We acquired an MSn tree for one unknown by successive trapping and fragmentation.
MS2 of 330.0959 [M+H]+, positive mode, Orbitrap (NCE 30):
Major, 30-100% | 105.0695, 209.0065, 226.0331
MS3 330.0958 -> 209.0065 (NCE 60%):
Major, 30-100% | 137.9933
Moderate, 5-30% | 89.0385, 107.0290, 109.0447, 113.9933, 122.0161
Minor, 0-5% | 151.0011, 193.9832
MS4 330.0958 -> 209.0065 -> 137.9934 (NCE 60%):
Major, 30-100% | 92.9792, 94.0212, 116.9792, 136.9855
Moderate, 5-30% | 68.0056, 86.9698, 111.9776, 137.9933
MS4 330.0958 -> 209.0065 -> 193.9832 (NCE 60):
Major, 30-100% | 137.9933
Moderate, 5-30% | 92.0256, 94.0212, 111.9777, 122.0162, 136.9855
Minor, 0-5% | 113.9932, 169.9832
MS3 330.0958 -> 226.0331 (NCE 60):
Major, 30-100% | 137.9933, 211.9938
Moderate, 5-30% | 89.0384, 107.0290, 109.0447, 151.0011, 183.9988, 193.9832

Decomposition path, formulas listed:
C18H17FNO2S+ -(C8H11N)-> C10H6FO2S+ -(C3H3O2)-> C7H3FS+
C18H17FNO2S+ -(C8H11N)-> C10H6FO2S+ -(CH3)-> C9H3FO2S+
C18H17FNO2S+ -(C8H8)-> C10H9FNO2S+
Which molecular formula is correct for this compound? C18H16FNO2S. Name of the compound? 4-fluoro-3-methoxy-N-(1-phenylethyl)-1-benzothiophene-2-carboxamide. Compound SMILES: COc1c(C(=O)NC(C)c2ccccc2)sc2cccc(F)c12.
